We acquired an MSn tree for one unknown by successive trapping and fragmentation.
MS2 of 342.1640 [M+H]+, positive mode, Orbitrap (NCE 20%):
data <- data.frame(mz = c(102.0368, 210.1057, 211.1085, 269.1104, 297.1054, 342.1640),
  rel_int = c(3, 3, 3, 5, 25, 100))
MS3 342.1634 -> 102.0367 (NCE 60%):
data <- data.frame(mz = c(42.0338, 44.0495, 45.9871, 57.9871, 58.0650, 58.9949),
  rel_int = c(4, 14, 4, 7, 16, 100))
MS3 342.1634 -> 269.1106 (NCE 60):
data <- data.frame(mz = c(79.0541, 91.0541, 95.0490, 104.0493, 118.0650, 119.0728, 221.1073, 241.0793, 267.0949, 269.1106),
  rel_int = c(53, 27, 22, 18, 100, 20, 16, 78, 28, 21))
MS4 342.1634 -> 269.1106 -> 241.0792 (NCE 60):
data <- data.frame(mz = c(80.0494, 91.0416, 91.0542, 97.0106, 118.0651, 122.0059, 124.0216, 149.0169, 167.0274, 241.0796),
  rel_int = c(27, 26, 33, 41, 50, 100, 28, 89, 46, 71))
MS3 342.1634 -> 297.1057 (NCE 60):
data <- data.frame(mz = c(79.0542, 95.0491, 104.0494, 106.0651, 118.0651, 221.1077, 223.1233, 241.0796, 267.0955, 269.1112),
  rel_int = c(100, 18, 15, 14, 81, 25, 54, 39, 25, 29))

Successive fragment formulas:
C19H24N3OS+ -(C15H16N2O)-> C4H8NS+
C19H24N3OS+ -(C3H7NO)-> C16H17N2S+ -(C2H4)-> C14H13N2S+
C19H24N3OS+ -(C2H7N)-> C17H17N2OS+
{"formula": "C19H23N3OS", "smiles": "Cc1cccc(-c2nc3c(c(SCC(=O)N(C)C)n2)CCCC3)c1"}
